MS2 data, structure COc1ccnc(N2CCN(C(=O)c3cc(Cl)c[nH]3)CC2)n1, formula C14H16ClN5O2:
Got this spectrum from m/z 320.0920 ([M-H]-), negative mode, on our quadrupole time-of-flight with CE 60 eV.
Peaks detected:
99.9958 (100, C4H3ClN-), 124.0530 (8), 92.0247 (5, C4H2N3-), 148.0375 (2)
Collision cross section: 179.9
